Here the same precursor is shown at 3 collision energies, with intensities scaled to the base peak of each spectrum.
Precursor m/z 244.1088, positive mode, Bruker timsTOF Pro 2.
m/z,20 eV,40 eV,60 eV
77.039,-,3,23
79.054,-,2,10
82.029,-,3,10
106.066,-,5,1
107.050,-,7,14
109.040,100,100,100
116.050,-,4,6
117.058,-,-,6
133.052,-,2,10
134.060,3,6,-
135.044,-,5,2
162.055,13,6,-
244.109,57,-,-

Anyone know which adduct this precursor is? [M+H]+. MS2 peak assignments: 162.055 C9H8NO2+; 109.040 C5H5N2O+; 107.050 C7H7O+; 79.054 C6H7+; 77.039 C6H5+. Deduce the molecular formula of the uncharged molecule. C13H13N3O2. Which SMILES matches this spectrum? n1cc(C(=O)N2Cc3ccc(O)cc3C2)cn1C.
